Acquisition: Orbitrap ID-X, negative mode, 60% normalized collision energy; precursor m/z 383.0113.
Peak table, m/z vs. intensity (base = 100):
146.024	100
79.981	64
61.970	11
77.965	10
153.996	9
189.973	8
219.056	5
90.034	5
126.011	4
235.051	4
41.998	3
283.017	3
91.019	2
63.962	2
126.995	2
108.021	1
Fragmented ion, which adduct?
[M+HCOO]-
Neutral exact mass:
338.0128
Formulas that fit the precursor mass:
C14H11ClN2O4S (+0.9 ppm), C12H13ClFO6P (+2.6 ppm), C16H7F4O2P (+3.3 ppm); 69 CHNOPSFCl formulas within 5 ppm
Predicted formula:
C14H11ClN2O4S
Q: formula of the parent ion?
C15H12ClN2O6S-
Exercise: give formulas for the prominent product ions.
153.996 C6H4NO2S-, 146.024 C8H4NO2-, 79.981 H2NO2S-, 77.965 NO2S-, 61.970 NOS-
Are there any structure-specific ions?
41.998 = cyanate
rdbe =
10
Can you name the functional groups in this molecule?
lactam; alcohol; sulfonamide; benzene ring; aryl chloride
Name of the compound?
chlorthalidone
Connectivity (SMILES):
NS(=O)(=O)c1cc(C2(O)NC(=O)c3ccccc32)ccc1Cl
